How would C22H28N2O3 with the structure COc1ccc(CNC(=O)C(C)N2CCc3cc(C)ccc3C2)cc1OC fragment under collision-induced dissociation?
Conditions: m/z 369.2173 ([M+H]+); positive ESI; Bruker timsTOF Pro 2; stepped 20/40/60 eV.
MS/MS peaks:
# high [over 30%]
151.076 [C9H11O2+]; 174.128 [C12H16N+]
# mid [5 to 30%]
107.050 [C7H7O+]; 131.085 [C10H11+]; 369.218 [C22H29N2O3+]
# low [up to 5%]
91.055 [C7H7+]; 108.057 [C7H8O+]; 119.086 [C9H11+]; 133.101 [C10H13+]; 144.081 [C10H10N+]; 159.104 [C11H13N+]
CCS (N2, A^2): 198.2
